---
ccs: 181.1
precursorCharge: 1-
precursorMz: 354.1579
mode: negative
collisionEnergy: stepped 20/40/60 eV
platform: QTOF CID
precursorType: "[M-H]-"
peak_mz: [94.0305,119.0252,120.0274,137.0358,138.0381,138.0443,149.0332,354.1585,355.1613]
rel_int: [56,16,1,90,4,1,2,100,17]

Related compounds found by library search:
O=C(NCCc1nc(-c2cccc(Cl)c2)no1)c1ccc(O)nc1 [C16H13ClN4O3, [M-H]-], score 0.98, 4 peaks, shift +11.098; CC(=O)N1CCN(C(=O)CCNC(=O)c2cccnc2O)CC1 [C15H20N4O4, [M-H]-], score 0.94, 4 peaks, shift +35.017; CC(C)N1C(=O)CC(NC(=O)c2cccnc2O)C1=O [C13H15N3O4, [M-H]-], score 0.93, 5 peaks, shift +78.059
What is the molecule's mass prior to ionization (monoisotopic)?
355.1644
Which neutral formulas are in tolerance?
C13H24F3N5OS (-0.5 ppm), C18H21N5O3 (+2.1 ppm), C13H22ClN9O (+4.5 ppm), C15H27F2NO4S (+6.4 ppm), C13H27F2N5S2 (-6.8 ppm); 45 CHNOPSFCl formulas within 10 ppm
Give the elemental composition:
C18H21N5O3
PRECURSOR_FORMULA:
C18H20N5O3-
rdbe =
11
Deduced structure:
O=C(NCCC(=O)N1CCN(c2ccccn2)CC1)c1ccc(O)nc1
